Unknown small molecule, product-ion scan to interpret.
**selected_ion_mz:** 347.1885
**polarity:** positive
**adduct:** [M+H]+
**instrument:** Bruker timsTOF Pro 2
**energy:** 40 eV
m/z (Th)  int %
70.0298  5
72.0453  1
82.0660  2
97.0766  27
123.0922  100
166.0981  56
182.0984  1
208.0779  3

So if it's [M+H]+, the molecule itself is 347.1885 - 1.0073 = 346.1812 Da.
Q: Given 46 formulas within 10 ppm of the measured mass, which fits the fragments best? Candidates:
C15H24F2N4O3 -1.2 ppm, 100%
C18H23FN4O2 +2.1 ppm, 100%
C10H22N10O4 -3.8 ppm, 100%
C18H26N4OS -4.4 ppm, 100%
C21H22N4O +5.4 ppm, 100%
Fragments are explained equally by C18H23FN4O2 and C10H22N10O4; identified formula C18H23FN4O2 (+2.1 ppm, RDBE 9).
Assigned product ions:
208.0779 C11H11FNO2+, loss of C7H13N3
123.0922 C7H11N2+, loss of C11H13FN2O2
97.0766 C5H9N2+, loss of C13H15FN2O2
70.0298 C3H4NO+, loss of C15H20FN3O
Portions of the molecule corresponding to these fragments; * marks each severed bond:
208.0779 *C(=O)N1CCOC(c2cccc(F)c2)C1
123.0922 *C(C)c1cn(C)nc1C
97.0766 *c1cn(C)nc1C
70.0298 *C(=O)NC(*)C
Solution: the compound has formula C18H23FN4O2 and SMILES Cc1nn(C)cc1C(C)NC(=O)N1CCOC(c2cccc(F)c2)C1.
